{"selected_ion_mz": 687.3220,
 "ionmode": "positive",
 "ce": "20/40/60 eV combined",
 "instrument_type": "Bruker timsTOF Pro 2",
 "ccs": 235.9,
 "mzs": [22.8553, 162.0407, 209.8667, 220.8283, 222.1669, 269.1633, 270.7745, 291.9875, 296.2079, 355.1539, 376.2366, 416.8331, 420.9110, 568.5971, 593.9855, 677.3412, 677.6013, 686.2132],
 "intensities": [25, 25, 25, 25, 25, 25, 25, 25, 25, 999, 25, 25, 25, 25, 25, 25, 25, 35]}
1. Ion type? [2M+Na]+
2. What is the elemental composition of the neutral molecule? C17H21FN4O2
